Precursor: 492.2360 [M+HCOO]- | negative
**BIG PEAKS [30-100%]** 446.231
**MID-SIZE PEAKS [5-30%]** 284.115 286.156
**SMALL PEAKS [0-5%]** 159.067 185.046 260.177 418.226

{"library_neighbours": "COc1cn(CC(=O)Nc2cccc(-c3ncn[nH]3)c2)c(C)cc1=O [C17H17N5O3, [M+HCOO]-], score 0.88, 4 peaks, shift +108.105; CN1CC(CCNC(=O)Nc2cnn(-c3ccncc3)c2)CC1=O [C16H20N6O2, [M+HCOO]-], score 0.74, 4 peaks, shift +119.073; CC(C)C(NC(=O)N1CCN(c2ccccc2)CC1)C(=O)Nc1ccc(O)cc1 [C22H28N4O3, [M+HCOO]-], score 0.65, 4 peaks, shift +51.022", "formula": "C24H29N7O2", "fragments": "446.231 C24H28N7O2-; 286.156 C16H20N3O2-; 284.115 C14H14N5O2-; 185.046 C9H5N4O-", "smiles": "CCCC(NC(=O)Cc1ccc(-n2cnnn2)cc1)C(=O)Nc1cccc(N2CCCC2)c1", "instrument": "Orbitrap ID-X", "collision_energy": "NCE 15"}
